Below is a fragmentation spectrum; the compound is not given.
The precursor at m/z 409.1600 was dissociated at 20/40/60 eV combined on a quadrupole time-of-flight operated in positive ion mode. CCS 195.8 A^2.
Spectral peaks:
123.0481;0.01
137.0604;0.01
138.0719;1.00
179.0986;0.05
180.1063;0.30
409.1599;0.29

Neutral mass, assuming [M+H]+: 409.1600 - 1.0073 = 408.1527 Da.
Elemental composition C20H25FN2O4S (+2.0 ppm, RDBE 9), picked from 163 formulas within 10 ppm.
Explaining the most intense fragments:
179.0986 C10H12FN2+, loss of C10H14O4S
138.0719 C8H9FN+, loss of C12H17NO4S
For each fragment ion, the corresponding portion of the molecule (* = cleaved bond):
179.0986 *N1CCN(c2ccc(F)cc2)CC1
Result: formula C20H25FN2O4S, SMILES CCOc1ccc(OCC)c(S(=O)(=O)N2CCN(c3ccc(F)cc3)CC2)c1
